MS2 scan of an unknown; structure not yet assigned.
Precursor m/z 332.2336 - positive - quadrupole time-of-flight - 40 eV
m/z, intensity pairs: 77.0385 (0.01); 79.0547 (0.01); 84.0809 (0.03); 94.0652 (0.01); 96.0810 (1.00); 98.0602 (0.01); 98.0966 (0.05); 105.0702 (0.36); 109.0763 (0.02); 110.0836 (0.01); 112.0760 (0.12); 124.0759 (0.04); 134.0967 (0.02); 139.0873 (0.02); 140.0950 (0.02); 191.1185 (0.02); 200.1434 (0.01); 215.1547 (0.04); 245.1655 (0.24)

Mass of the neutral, [M+H]+ basis: 332.2336 - 1.0073 = 331.2263 Da
The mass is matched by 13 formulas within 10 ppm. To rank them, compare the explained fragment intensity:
C19H29N3O2 +1.0 ppm, 99%
C12H26FN9O +5.7 ppm, 99%
C15H25N9 +9.2 ppm, 76%
C14H27F2N7 -9.9 ppm, 75%
Result: C19H29N3O2 (+1.0 ppm, RDBE 7). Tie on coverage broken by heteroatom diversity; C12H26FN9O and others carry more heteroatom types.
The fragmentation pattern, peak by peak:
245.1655 C15H21N2O+, loss of morpholine (C4H9NO)
112.0760 C6H10NO+, loss of C13H20N2O
105.0702 C8H9+, loss of C11H21N3O2
98.0966 C6H12N+, loss of C13H18N2O2
96.0810 C6H10N+, loss of C13H20N2O2
Formula C19H29N3O2 - structure Cc1cccc(CNC(=O)CN2CCCC(N3CCOCC3)C2)c1.
